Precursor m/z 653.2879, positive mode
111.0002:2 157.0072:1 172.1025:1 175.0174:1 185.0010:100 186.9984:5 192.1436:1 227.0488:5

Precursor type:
[2M+H]+
Elemental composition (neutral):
C16H23ClN2O3
Putative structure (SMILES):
Clc1cc(C(=O)N2CCNC(C)C2)cc(OC)c1OC(C)C
Which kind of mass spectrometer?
Bruker timsTOF Pro 2
Which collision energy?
60 eV
Collision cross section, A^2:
248.8
